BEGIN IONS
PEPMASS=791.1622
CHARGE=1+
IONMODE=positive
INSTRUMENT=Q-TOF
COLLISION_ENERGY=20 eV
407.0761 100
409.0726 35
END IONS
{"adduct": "[2M+Na]+", "formula": "C18H16ClF3N2O2"}
